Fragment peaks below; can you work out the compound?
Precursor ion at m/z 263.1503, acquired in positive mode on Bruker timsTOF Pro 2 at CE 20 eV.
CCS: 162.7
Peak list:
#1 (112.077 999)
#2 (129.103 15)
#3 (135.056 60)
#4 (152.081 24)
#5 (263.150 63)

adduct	[M+H]+
formula	C13H18N4O2
smiles	CCc1ncncc1C(=O)NC1CCN(C)C(=O)C1
